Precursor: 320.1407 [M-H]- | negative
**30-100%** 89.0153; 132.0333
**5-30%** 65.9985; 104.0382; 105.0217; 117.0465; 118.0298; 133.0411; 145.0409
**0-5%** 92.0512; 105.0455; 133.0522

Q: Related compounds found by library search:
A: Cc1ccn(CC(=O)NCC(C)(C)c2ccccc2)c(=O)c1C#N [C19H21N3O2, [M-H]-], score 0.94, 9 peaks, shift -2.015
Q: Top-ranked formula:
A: C19H19N3O2
Q: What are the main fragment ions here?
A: 145.0409 C8H5N2O-, 133.0411 C7H5N2O-, 132.0333 C7H4N2O-, 118.0298 C7H4NO-, 117.0465 C7H5N2-, 105.0217 C6H3NO-, 104.0382 C6H4N2-, 89.0153 C5HN2-
Q: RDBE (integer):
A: 12
Q: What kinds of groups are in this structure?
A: amide; nitrile; benzene ring; pyridine
Q: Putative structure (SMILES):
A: Cc1ccn(CC(=O)NCC2(c3ccccc3)CC2)c(=O)c1C#N
Q: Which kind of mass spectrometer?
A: Bruker timsTOF Pro 2
Q: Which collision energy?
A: 60 eV
Q: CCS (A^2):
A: 172.9
